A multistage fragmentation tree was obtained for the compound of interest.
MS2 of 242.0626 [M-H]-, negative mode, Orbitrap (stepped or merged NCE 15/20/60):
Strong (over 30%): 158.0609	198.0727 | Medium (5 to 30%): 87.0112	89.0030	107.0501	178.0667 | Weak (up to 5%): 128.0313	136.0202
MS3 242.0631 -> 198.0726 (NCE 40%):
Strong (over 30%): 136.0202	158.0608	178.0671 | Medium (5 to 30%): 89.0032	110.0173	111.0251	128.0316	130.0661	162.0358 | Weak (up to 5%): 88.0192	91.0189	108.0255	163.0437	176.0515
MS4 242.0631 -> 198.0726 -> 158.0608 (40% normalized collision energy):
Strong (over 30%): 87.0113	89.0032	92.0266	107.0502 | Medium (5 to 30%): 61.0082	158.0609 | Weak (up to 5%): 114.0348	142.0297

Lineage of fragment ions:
C11H10F2NO3- -(CO2)-> C10H10F2NO- -(F2H2)-> C10H8NO-
1. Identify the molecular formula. C11H11F2NO3
2. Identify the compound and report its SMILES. CC(C)C(=O)Nc1cc(C(=O)O)c(F)cc1F
